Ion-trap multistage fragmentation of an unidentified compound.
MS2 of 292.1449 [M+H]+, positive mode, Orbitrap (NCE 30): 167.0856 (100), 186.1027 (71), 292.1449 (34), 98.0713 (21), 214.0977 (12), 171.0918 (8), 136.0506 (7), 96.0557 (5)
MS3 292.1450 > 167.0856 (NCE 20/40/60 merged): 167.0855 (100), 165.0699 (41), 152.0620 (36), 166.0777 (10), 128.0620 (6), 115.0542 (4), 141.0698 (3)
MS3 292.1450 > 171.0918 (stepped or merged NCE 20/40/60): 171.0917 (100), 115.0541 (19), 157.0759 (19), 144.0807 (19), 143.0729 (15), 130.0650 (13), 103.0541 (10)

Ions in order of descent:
C18H18N3O+ -(C5H7N3O)-> C13H11+
{"formula": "C18H17N3O", "smiles": "Cn1cc(NC(=O)C(c2ccccc2)c2ccccc2)cn1"}
